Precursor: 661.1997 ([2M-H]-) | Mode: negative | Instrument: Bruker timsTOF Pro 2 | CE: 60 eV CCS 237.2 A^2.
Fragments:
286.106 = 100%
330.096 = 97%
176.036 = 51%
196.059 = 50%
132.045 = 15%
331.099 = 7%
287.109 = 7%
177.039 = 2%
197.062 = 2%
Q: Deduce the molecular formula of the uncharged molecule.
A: C15H16F3NO4
Q: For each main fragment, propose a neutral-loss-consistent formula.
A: 330.096 C15H15F3NO4-, 286.106 C14H15F3NO2-, 196.059 C7H9F3NO2-, 176.036 C9H6NO3-, 132.045 C8H6NO-
Q: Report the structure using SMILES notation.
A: O=C(O)c1cccc(CNC(=O)C2(C(F)(F)F)CCOCC2)c1
Q: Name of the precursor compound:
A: 3-({[4-(trifluoromethyl)oxan-4-yl]formamido}methyl)benzoic acid
